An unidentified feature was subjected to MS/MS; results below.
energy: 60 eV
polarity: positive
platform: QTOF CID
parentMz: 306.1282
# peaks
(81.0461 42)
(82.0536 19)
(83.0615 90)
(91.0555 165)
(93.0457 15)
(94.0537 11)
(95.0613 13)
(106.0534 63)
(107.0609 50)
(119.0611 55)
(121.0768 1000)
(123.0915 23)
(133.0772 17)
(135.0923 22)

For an [M+H]+ ion, the uncharged species has mass 306.1282 - 1.0073 = 305.1209 Da.
10 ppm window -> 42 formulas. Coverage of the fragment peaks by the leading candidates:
C10H14F3N7O -0.9 ppm, 100%
C8H19N9S2 +1.4 ppm, 100%
C13H13F2N7 +2.9 ppm, 100%
C15H19N3O2S +3.7 ppm, 100%
C12H15N7O3 -8.9 ppm, 100%
Product-ion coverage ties C15H19N3O2S with C8H19N9S2; formula assigned as C15H19N3O2S (+3.7 ppm, RDBE 8).
Observed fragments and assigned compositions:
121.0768 C7H9N2+, loss of C8H11NO2S
119.0611 C7H7N2+, loss of C8H13NO2S
107.0609 C6H7N2+, loss of C9H13NO2S
106.0534 C6H6N2+, loss of C9H14NO2S
91.0555 C7H7+, loss of C8H13N3O2S; benzyl/tropylium
83.0615 C4H7N2+, loss of C11H13NO2S
81.0461 C4H5N2+, loss of C11H15NO2S
Which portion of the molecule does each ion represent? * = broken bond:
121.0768 *C1CCn2ccnc2C1
119.0611 *C1CCn2ccnc2C1
107.0609 *CCn1ccnc1C*
106.0534 *CCn1ccnc1C*
Output: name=N-({5H,6H,7H,8H-imidazo[1,2-a]pyridin-7-yl}methyl)-1-phenylmethanesulfonamide; formula=C15H19N3O2S; smiles=O=S(=O)(Cc1ccccc1)NCC1CCn2ccnc2C1
